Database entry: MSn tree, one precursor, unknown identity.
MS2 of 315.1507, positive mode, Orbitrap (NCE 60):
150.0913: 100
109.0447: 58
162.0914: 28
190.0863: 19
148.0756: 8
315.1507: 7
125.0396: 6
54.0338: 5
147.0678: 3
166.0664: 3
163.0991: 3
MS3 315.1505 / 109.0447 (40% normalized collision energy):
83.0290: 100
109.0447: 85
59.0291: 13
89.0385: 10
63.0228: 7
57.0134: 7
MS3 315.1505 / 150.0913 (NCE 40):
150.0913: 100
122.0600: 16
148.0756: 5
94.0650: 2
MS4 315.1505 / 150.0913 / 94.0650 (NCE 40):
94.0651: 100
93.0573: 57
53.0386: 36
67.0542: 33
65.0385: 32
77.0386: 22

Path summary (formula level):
C18H20FN2O2+, minus C11H14N2O2 gives C7H6F+
C18H20FN2O2+, minus C9H8FNO gives C9H12NO+, minus C3H4O gives C6H8N+
Which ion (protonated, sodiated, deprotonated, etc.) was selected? [M+H]+
Neutral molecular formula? C18H19FN2O2
Write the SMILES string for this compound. O=C(COc1ccnc2c1CCCC2)NCc1ccccc1F
